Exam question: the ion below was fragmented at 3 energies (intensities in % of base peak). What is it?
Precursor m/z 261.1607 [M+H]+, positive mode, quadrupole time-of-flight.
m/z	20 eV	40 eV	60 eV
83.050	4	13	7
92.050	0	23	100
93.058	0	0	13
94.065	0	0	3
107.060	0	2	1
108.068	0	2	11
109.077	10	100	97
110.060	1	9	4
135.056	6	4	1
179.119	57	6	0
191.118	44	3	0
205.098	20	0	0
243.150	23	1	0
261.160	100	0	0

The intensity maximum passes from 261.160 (C15H21N2O2+) at low energy to 92.050 (C6H6N+) at high energy.
MolecularFormula: C15H20N2O2. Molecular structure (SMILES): CC(C)C(=O)Nc1cccc(NC(=O)C2CC2C)c1.
